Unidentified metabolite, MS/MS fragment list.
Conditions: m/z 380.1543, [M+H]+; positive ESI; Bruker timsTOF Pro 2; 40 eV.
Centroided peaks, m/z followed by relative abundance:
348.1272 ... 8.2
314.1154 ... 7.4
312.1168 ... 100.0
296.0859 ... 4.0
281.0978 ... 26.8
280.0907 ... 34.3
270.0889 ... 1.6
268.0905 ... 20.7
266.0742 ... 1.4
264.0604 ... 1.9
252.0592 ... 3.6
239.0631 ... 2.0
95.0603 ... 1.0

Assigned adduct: [M+H]+. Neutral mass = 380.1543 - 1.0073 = 379.1470 Da.
Accurate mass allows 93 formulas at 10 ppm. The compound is C20H21N5OS (+0.9 ppm, 13 rings plus double bonds).
Which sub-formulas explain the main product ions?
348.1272 C19H18N5S+, loss of methanol (CH4O)
312.1168 C17H18N3OS+, loss of C3H4N2
296.0859 C16H14N3OS+, loss of C4H8N2
280.0907 C16H14N3S+, loss of C4H8N2O
268.0905 C15H14N3S+, loss of C5H8N2O
252.0592 C14H10N3S+, loss of C6H12N2O
Conclusion: 2-(methoxymethyl)-N-methyl-5-phenyl-N-[2-(1H-pyrazol-1-yl)ethyl]thieno[2,3-d]pyrimidin-4-amine, C20H21N5OS, COCc1nc(N(C)CCn2cccn2)c2c(-c3ccccc3)csc2n1.
